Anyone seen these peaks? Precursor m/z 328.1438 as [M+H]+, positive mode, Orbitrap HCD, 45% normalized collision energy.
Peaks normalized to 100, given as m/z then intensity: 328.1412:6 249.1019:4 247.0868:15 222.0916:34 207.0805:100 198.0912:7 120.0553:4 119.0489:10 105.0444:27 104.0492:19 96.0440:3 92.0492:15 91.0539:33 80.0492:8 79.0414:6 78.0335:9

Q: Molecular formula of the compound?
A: C21H17N3O
Q: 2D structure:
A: c1ccc(C2=NN3C(C2)c2ccccc2OC3c2cccnc2)cc1
Q: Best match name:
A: 2-phenyl-5-(3-pyridinyl)-1,10b-dihydropyrazolo[1,5-c][1,3]benzoxazine
